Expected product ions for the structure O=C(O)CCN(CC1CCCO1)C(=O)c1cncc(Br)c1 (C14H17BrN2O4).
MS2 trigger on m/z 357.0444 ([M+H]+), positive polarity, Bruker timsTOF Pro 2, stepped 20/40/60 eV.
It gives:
++, 5-30%: 76.019 / 96.082 / 112.076 / 114.092 / 185.955 / 254.978 / 272.987 / 339.035. +++, above 30% of base peak: 155.945 / 183.940 / 297.025 / 357.045.
CCS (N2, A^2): 174.7
